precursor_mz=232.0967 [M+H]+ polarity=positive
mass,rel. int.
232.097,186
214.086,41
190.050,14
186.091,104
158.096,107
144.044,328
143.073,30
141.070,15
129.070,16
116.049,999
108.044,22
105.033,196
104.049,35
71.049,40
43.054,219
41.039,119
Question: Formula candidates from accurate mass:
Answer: C13H13NO3 (-0.5 ppm), C5H15ClFN5O2 (-1.8 ppm), C8H14ClN5O (+3.2 ppm); 7 CHNOPSFCl formulas within 5 ppm
Question: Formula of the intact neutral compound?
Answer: C13H13NO3
Question: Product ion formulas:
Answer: 144.044 C9H6NO+, 116.049 C8H6N+, 43.054 C3H7+
Question: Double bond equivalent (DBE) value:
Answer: 8
Question: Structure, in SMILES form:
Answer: CC(C)c1oc(-c2ccccc2)nc1C(=O)O
Question: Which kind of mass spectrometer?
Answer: Orbitrap ID-X
Question: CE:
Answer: NCE 45%
